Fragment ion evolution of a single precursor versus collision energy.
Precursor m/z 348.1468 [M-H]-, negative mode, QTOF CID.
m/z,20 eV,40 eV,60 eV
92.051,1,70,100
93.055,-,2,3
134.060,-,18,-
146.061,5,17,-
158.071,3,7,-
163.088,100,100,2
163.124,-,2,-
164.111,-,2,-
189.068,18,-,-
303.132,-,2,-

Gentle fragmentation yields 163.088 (C9H11N2O-) as the main ion, while stronger fragmentation makes 92.051 (C6H6N-) the main ion.
Key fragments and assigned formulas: 189.068 C10H9N2O2-, 163.088 C9H11N2O-, 146.061 C9H8NO-, 134.060 C8H8NO-, 92.051 C6H6N-. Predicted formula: C19H19N5O2. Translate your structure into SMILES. O=C(CCNC(=O)Nc1ccn(-c2ccccc2)n1)Nc1ccccc1.
